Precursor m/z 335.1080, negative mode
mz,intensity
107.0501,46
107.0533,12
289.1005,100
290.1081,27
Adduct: [M+HCOO]-
Candidate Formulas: C10H21F3N2S2 (-0.1 ppm), C20H15FO (-3.1 ppm), C15H18N2O2S (+3.1 ppm), C9H18ClF3N4O (-8.0 ppm), C10H16F2N6S (-9.4 ppm); 38 CHNOPSFCl formulas within 10 ppm
Formula: C15H18N2O2S
Fragments: 290.1081 C15H18N2O2S-; 289.1005 C15H17N2O2S-; 107.0501 C7H7O-
Groups: amide, phenol, benzene ring, thiazole
Smiles: Cc1cnc(C(C)(C)NC(=O)Cc2cccc(O)c2)s1
Name: 2-(3-hydroxyphenyl)-N-[2-(5-methyl-1,3-thiazol-2-yl)propan-2-yl]acetamide
Instrument: Bruker timsTOF Pro 2
Collision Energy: stepped 20/40/60 eV
Ccs: 173.6
